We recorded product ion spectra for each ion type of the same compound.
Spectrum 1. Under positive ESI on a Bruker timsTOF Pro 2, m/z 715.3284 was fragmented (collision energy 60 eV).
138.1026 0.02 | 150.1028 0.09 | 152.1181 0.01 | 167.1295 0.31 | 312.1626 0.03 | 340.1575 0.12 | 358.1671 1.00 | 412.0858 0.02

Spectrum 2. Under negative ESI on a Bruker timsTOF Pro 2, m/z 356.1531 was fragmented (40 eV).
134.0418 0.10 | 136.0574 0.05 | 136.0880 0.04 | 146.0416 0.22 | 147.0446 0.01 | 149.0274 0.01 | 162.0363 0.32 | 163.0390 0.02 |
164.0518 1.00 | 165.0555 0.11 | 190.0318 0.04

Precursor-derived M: 357.1606 from 715.3284 as [2M+H]+; 357.1604 from 356.1531 as [M-H]-.
FORMULA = C18H20FN5O2
FRAGMENTS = from the [M-H]- precursor, 164.0518 C9H7FNO-; 162.0363 C9H5FNO-; 146.0416 C9H5FN-; 136.0574 C8H7FN-; 134.0418 C8H5FN-
SMILES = c12cc(F)ccc1C(C(=O)NCc1nnc3n1CCCCC3)CC(=O)N2
